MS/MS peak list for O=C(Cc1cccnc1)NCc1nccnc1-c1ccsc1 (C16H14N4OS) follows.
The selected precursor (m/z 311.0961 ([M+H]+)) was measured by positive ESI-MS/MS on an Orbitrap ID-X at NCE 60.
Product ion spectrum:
65.0382:0.048
92.0491:0.310
120.0439:1.000
131.0600:0.065
134.0056:0.041
152.0161:0.099
175.0322:0.696
